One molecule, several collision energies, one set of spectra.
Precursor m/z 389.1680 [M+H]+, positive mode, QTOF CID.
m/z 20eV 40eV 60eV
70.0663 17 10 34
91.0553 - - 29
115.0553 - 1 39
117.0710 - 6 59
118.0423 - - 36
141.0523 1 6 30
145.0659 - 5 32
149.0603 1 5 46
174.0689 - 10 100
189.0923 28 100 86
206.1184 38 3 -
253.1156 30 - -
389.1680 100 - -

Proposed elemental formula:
C21H22F2N2O3
Title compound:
N-{[4-(difluoromethyl)phenyl]methyl}-2-(2,3-dihydro-1,4-benzodioxin-5-yl)pyrrolidine-1-carboxamide
Can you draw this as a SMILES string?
O=C(NCc1ccc(C(F)F)cc1)N1CCCC1c1cccc2c1OCCO2
